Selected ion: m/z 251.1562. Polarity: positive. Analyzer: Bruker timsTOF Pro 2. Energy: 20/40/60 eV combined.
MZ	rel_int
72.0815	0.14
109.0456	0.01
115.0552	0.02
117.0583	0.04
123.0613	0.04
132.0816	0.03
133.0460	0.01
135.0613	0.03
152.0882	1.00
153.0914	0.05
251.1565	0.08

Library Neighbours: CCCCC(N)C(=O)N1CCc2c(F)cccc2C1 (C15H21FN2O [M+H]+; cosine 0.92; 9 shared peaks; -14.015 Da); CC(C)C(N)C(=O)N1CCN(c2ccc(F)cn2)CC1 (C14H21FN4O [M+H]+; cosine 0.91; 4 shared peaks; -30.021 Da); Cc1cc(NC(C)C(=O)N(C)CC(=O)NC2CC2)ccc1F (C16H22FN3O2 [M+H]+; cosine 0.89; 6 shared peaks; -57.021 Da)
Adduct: [M+H]+
Formula: C14H19FN2O
Precursor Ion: C14H20FN2O+
Rdbe: 6
Groups: amide, primary amine, benzene ring, aryl fluoride
Smiles: CC(C)C(N)C(=O)N1CCc2c(F)cccc2C1
Name: 2-amino-1-(5-fluoro-1,2,3,4-tetrahydroisoquinolin-2-yl)-3-methylbutan-1-one
